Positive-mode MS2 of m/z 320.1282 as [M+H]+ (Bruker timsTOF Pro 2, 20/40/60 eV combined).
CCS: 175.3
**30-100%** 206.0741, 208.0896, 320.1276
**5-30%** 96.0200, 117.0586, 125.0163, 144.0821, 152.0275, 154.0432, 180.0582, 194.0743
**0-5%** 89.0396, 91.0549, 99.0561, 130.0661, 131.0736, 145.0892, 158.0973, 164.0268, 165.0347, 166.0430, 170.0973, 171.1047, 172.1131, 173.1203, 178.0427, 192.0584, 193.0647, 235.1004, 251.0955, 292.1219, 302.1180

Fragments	208.0896 C12H15ClN+; 206.0741 C12H13ClN+; 194.0743 C11H13ClN+; 154.0432 C8H9ClN+; 117.0586 C8H7N+
Diagnostic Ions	125.0163 = chlorobenzyl
Formula	C15H18ClN5O
Rdbe	9
Groups	amide, aniline nitrogen, benzene ring, pyrrolidine, aryl chloride
Name	N-{[1-(5-chloro-2-methylphenyl)pyrrolidin-3-yl]methyl}-1H-1,2,3-triazole-4-carboxamide
Smiles	Cc1ccc(Cl)cc1N1CCC(CNC(=O)c2c[nH]nn2)C1
